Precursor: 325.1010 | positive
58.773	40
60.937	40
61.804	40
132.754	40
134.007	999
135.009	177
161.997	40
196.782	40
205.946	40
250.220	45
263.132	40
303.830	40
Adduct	[M+H]+
Formula	C18H16N2O2S
Smiles	O=C(Cn1ccc2ccsc2c1=O)N1CCCc2ccccc21
Instrument	Bruker timsTOF Pro 2
Collision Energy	60 eV
Ccs	243.4
